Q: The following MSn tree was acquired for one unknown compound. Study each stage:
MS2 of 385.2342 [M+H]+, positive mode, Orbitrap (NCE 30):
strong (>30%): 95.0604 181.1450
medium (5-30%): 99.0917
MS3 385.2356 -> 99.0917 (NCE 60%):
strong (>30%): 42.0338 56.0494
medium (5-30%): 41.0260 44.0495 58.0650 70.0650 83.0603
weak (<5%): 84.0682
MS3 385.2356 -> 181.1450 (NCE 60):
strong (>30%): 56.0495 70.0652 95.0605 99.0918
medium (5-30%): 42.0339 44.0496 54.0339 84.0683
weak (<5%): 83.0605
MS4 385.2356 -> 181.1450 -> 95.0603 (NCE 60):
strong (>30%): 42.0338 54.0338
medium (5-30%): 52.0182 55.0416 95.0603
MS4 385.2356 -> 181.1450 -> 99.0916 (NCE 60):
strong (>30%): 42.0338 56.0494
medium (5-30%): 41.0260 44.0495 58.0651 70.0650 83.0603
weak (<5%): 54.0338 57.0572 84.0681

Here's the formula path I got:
C20H29N6O2+ -(C15H18N4O2)-> C5H11N2+
C20H29N6O2+ -(C11H12N2O2)-> C9H17N4+ -(C4H10N2)-> C5H7N2+
C20H29N6O2+ -(C11H12N2O2)-> C9H17N4+ -(C4H6N2)-> C5H11N2+
formula	C20H28N6O2
smiles	CC(C)C(=O)Nc1ccc(NC(=O)N2CCN(Cc3nccn3C)CC2)cc1
